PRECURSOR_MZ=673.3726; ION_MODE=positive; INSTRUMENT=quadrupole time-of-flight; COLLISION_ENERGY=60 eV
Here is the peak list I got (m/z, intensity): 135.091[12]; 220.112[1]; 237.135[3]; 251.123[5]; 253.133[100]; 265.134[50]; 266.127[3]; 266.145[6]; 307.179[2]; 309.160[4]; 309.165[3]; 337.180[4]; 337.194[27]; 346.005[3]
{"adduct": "[2M+H]+", "formula": "C21H24N2O2", "smiles": "O=C(Cc1ccccc1)N1CCc2ccc(NC3CCOCC3)cc21"}
